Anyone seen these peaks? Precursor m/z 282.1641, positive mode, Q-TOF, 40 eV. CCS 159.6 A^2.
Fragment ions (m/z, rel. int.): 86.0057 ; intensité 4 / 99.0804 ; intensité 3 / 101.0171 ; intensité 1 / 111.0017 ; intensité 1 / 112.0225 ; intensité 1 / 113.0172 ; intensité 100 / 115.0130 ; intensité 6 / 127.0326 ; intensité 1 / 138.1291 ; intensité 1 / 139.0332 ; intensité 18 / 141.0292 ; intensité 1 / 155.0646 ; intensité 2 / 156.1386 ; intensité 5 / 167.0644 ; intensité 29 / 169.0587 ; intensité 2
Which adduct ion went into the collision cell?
[M+H]+
Determine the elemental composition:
C14H23N3OS
Give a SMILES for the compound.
CC1(CNC2CCN(c3nccs3)CC2)CCCO1
